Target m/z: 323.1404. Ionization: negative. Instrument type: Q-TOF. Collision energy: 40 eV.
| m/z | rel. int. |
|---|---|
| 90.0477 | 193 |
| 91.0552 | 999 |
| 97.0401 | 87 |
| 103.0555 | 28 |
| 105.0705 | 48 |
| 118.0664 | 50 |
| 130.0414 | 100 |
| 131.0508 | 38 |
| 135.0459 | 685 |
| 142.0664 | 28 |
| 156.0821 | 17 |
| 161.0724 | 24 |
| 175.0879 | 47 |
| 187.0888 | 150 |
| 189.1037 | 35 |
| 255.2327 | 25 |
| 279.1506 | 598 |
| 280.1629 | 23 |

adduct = [M-H]-
neutral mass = 324.1474
formula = C19H20N2O3
fragments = 279.1506 C18H19N2O-; 135.0459 C8H7O2-; 91.0552 C7H7-
smiles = Cc1ccccc1C1C(=O)NCCN1Cc1ccc(C(=O)O)cc1
